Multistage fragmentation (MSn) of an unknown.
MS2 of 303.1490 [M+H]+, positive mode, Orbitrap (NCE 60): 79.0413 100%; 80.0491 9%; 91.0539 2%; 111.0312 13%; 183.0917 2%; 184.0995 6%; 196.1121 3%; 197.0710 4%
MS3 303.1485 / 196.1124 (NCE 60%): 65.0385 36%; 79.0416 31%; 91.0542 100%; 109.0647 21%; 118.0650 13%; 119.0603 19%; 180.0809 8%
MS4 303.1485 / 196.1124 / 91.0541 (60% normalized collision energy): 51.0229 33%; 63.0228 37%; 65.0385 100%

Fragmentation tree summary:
C20H19N2O+, minus C6H5NO gives C14H14N+, minus C7H7N gives C7H7+
{"formula": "C20H18N2O", "smiles": "c1(C(=O)N(Cc2ccccc2)c2ccc(C)cc2)ccncc1"}
